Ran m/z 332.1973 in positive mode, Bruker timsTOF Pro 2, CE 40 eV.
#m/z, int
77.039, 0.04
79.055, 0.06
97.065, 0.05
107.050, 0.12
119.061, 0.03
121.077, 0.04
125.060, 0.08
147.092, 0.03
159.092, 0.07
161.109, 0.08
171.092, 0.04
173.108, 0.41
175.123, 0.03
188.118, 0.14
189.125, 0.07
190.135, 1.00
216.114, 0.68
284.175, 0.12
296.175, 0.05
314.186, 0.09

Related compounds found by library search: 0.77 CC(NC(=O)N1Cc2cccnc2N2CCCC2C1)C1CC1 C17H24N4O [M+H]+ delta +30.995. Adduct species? [M+H]+. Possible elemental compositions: C18H25N3O3 (+1.3 ppm), C13H28F3N3OS (-1.5 ppm), C18H28ClF2N (+6.6 ppm); 24 CHNOPSFCl formulas within 10 ppm. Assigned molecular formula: C18H25N3O3. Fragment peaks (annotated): 216.114 C12H14N3O+; 190.135 C11H16N3+; 188.118 C11H14N3+; 173.108 C11H13N2+; 107.050 C7H7O+. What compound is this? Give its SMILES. O=C(CC1(O)CCOCC1)N1Cc2ncccc2N2CCCC2C1. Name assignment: 2-(4-hydroxyoxan-4-yl)-1-[(6S)-2,8,11-triazatricyclo[8.4.0.0,2,6]tetradeca-1(14),10,12-trien-8-yl]ethan-1-one.
